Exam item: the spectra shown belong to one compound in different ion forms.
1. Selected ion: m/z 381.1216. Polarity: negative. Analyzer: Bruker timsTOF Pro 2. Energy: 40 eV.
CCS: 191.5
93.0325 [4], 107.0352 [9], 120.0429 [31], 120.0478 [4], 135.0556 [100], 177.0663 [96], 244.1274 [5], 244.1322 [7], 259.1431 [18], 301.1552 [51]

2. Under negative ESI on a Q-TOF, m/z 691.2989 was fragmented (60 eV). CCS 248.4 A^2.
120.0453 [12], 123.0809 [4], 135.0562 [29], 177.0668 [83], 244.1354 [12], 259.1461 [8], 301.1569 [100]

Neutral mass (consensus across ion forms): 346.1522 from 381.1216 as [M+Cl]-, 346.1531 from 691.2989 as [2M-H]-
Which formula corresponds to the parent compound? C18H22N2O5. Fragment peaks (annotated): from the [M+Cl]- precursor, 301.1552 C17H21N2O3-; 259.1431 C15H19N2O2-; 244.1322 C15H18NO2-; 177.0663 C9H9N2O2-; 135.0556 C7H7N2O-. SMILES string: CN1C(=O)COc2ccc(NC(=O)C3(C(=O)O)C(C)(C)C3(C)C)cc21.
